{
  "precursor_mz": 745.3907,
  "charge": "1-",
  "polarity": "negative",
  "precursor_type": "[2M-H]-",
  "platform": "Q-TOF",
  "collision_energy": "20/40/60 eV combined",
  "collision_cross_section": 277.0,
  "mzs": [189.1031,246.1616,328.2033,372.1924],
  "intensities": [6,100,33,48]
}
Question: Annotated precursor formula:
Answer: C40H53N6O8-
Question: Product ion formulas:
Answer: 372.1924 C20H26N3O4-, 328.2033 C19H26N3O2-, 246.1616 C14H20N3O-, 189.1031 C11H13N2O-
Question: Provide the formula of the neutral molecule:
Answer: C20H27N3O4
Question: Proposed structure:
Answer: O=C(CN1CCCCCC1)Nc1cccc(NC(=O)C2(C(=O)O)CCC2)c1
